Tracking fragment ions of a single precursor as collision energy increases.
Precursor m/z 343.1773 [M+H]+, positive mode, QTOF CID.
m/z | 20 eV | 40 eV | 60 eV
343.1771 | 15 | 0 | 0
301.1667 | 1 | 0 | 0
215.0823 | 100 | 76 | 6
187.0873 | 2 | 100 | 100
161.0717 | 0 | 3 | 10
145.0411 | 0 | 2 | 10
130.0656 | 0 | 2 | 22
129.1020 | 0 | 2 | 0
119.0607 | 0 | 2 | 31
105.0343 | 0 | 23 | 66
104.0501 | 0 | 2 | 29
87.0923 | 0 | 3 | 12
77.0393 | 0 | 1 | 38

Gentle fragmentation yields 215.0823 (C12H11N2O2+) as the main ion, while stronger fragmentation makes 187.0873 (C11H11N2O+) the main ion.
Fragments: 215.0823 C12H11N2O2+, 187.0873 C11H11N2O+, 145.0411 C8H5N2O+, 119.0607 C7H7N2+, 87.0923 C4H11N2+, 77.0393 C6H5+
Formula: C18H22N4O3
Smiles: c1ccc(-c2nnc(CCCC(=O)N3CCN(C(C)=O)CC3)o2)cc1
